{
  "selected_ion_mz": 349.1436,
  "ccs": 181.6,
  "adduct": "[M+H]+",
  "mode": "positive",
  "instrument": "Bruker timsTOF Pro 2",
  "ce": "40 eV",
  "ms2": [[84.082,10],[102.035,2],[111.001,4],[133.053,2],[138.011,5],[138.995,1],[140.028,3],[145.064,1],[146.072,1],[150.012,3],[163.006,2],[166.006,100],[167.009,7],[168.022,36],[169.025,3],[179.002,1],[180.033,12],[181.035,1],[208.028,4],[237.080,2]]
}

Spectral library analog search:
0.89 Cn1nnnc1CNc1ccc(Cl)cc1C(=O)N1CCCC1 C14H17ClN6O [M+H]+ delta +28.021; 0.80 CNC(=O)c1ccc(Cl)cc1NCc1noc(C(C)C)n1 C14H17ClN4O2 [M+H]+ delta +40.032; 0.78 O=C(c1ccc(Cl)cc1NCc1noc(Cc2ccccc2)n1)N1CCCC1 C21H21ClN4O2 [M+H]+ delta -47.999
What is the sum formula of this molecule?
C17H21ClN4O2
Give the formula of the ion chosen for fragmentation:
C17H22ClN4O2+
Double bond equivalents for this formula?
9
Report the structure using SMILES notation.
CC(C)c1nc(CNc2ccc(Cl)cc2C(=O)N2CCCC2)no1
